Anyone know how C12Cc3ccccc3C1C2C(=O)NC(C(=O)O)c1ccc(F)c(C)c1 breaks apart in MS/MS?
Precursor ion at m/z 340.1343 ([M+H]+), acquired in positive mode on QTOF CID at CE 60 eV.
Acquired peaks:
strong (>30%): 127.055 128.062 129.070
weak (<5%): 109.045 111.061 115.054 157.066
CCS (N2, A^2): 185.3
